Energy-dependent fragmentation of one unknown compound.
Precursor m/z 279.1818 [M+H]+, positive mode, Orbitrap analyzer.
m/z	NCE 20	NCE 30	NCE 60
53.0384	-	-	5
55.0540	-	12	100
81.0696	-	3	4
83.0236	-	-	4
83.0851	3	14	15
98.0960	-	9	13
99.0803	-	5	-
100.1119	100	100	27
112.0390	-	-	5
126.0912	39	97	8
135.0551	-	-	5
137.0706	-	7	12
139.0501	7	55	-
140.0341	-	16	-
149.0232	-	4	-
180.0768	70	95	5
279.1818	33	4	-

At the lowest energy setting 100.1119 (C6H14N+) is the base peak; at the highest, 55.0540 (C4H7+) is.
1. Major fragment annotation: 180.0768 C8H10N3O2+, 137.0706 C7H9N2O+, 126.0912 C7H12NO+, 100.1119 C6H14N+, 98.0960 C6H12N+, 83.0851 C6H11+, 55.0540 C4H7+
2. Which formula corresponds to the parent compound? C14H22N4O2
3. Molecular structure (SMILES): Cc1nnc(C2CC(NC(=O)N3CCCCCC3)C2)o1
